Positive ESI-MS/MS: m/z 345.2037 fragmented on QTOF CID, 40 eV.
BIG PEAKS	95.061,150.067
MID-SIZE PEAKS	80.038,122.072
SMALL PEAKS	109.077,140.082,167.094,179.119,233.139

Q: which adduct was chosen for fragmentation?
[M+H]+
State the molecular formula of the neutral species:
C17H24N6O2
Which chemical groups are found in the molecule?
amide
SMILES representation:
CC(C)c1nc(C2(NC(=O)c3cnc(N(C)C)cn3)CCCC2)no1
